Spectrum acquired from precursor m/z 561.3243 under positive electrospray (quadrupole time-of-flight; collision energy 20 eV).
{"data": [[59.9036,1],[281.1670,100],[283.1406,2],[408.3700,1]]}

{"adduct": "[2M+H]+", "formula": "C15H21FN2O2"}
